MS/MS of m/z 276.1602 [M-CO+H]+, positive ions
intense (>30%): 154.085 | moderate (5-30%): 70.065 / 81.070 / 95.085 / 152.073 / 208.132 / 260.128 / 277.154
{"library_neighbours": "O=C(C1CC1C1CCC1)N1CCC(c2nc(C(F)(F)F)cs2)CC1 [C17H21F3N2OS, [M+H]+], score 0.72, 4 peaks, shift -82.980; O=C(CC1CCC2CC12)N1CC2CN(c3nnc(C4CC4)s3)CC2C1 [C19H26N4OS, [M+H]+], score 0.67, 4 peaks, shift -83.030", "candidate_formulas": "C10H21N7O2S (+0.3 ppm), C17H21NO4 (+2.6 ppm), C15H18FN5O (-5.6 ppm); 23 CHNOPSFCl formulas within 10 ppm", "formula": "C17H21NO4", "diagnostic_ions": "70.065 = pyrrolinium (proline/pyrrolidine immonium)", "smiles": "COc1ccc(N2C(=O)CC3(CCCCC3)C2=O)c(OC)c1", "instrument": "Bruker timsTOF Pro 2", "collision_energy": "20 eV", "ccs": "166.2"}
